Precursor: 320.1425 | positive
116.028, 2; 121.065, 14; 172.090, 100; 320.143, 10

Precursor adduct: [M+H]+. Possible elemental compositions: C16H21N3O2S (-0.7 ppm), C13H19F2N3O4 (+2.7 ppm), C11H21F4N3OS (+3.4 ppm), C11H24F3N3S2 (-3.6 ppm), C13H22FN3O3S (-4.3 ppm); 22 CHNOPSFCl formulas within 5 ppm. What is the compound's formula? C16H21N3O2S. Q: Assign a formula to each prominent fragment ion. 172.090 C7H14N3S+, 121.065 C8H9O+. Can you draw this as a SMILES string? COc1ccccc1CC(=O)Nc1nnc(CC(C)(C)C)s1. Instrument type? Orbitrap ID-X. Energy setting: NCE 30%.
